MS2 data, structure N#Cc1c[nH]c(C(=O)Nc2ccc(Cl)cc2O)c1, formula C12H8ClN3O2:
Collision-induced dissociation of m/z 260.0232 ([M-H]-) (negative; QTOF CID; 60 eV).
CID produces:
BEGIN PEAKS
65.015 (2.9)
89.014 (17.2)
90.022 (2.3)
91.030 (30.4)
106.030 (3.7)
116.025 (100.0)
142.007 (7.7)
151.992 (2.2)
END PEAKS
